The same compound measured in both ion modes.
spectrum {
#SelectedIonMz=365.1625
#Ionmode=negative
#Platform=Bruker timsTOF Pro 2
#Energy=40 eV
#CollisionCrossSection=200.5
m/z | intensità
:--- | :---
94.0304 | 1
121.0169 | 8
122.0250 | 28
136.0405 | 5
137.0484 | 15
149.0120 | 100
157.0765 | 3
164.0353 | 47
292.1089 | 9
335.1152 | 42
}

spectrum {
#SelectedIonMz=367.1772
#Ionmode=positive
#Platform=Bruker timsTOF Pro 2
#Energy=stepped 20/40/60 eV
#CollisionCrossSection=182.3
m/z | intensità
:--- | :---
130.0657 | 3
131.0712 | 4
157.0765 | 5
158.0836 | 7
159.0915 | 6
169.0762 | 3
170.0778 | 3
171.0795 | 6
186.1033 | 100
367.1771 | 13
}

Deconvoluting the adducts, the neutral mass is 366.1698 from 365.1625 as [M-H]-; 366.1699 from 367.1772 as [M+H]+.
1. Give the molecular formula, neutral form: C20H22N4O3
2. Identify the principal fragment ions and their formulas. from the [M+H]+ precursor, 186.1033 C11H12N3+; 159.0915 C10H11N2+; 158.0836 C10H10N2+; 157.0765 C10H9N2+; 130.0657 C9H8N+
3. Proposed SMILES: COc1ccc(NC(=O)CNc2cc(-n3cccn3)ccc2C)cc1OC
